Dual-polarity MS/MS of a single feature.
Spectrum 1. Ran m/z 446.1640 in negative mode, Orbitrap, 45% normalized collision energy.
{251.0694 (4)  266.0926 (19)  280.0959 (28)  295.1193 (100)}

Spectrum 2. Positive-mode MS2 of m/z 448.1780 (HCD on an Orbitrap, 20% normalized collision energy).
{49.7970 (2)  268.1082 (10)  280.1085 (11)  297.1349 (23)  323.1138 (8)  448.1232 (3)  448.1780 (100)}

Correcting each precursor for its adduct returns 447.1713 from 446.1640 as [M-H]-; 447.1707 from 448.1780 as [M+H]+.
Formula:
C24H22FN5O3
Identify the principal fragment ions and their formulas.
from the [M+H]+ precursor, 323.1138 C17H15N4O3+, 297.1349 C16H17N4O2+, 280.1085 C16H14N3O2+, 268.1082 C15H14N3O2+
Q: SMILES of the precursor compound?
COc1ccc(-c2cc3nc4c(c(=O)n3[nH]2)CN(C(=O)NCc2cccc(F)c2)CC4)cc1
